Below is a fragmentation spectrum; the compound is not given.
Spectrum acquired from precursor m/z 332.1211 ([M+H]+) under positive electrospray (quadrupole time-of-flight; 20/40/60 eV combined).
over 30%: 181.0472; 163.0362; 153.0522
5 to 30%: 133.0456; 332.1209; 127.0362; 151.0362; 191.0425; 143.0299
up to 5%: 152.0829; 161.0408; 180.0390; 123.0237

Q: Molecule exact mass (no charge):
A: 331.1132
Q: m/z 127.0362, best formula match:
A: C7H5F2+
Q: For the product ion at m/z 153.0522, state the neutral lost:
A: C8H9N3O2
Q: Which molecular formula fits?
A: C17H15F2N3O2
Q: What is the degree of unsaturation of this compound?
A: 11
Q: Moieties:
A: benzene ring, aryl fluoride
Q: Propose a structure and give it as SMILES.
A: CCCc1nc(-c2noc(C3CC3c3ccc(F)cc3F)n2)co1
Q: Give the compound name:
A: rac-5-[(1R,2R)-2-(2,4-difluorophenyl)cyclopropyl]-3-(2-propyl-1,3-oxazol-4-yl)-1,2,4-oxadiazole
